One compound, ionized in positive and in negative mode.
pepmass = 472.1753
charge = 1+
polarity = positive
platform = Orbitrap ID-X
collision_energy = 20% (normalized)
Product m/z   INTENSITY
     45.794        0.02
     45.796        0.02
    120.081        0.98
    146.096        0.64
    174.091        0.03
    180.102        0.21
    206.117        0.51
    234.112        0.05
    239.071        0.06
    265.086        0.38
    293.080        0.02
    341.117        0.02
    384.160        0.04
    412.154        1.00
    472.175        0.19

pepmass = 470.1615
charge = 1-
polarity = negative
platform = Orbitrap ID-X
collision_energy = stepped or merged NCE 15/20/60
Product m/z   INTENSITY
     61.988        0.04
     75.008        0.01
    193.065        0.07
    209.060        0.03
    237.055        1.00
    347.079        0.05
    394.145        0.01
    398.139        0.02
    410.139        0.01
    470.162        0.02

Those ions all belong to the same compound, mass 471.1680 from 472.1753 as [M+H]+, 471.1688 from 470.1615 as [M-H]-.
1. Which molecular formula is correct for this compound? C28H25NO6
2. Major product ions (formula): from the [M-H]- precursor, 347.079 C20H13NO5-, 237.055 C15H9O3-, 193.065 C14H9O-
3. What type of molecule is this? Phenylpropanoids and polyketides > Neoflavonoids
4. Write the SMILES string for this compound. COC(=O)C(Cc1ccccc1)NC(=O)C(C)Oc1ccc2c(-c3ccccc3)cc(=O)oc2c1
5. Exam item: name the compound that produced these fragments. EiM07-19709
